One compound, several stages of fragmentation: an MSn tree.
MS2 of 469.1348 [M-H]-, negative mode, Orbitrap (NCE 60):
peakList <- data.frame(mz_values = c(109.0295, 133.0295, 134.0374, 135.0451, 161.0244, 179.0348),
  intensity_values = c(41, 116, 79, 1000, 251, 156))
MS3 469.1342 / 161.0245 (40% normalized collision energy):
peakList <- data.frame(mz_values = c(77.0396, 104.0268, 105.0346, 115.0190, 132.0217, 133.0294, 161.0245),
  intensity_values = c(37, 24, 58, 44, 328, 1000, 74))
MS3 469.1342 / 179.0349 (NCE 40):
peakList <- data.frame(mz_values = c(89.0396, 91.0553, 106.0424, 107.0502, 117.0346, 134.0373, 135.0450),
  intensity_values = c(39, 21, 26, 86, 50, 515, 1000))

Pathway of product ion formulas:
C21H25O12-, minus C12H20O9 gives C9H5O3-
C21H25O12-, minus C12H18O8 gives C9H7O4-
Formula	C21H26O12
Smiles	C1(O)C(OC2C=CC(O)C(OC(=O)C=Cc3ccc(O)c(O)c3)C2O)OC(CO)C(O)C1O
